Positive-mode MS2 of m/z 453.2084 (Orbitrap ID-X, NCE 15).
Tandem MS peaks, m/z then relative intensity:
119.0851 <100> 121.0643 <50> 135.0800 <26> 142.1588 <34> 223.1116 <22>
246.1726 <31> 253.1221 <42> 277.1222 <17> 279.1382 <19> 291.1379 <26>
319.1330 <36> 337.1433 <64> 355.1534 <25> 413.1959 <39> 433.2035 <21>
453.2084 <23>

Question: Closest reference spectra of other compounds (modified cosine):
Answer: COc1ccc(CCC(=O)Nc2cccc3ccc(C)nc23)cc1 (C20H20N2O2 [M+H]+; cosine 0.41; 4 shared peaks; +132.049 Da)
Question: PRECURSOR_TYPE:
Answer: [M+H]+
Question: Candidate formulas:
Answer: C24H30F2O6 (+0.2 ppm), C17H34Cl2N8S (+1.6 ppm), C25H34F2OS2 (-1.7 ppm), C27H29FO5 (+2.7 ppm), C19H30F6O5 (+3.1 ppm); 99 CHNOPSFCl formulas within 5 ppm
Question: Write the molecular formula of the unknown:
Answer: C24H30F2O6
Question: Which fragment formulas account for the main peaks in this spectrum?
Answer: 413.1959 C24H29O6+, 337.1433 C21H21O4+, 253.1221 C17H17O2+, 121.0643 C8H9O+, 119.0851 C9H11+
Question: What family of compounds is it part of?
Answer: Steroids and steroid derivatives / Hydroxysteroids
Question: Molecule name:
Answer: Fluocinolone acetonide
Question: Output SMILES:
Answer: C1(F)CC2C3CC4OC(C)(C)OC4(C(=O)CO)C3(C)CC(O)C2(F)C2(C)C=CC(=O)C=C12
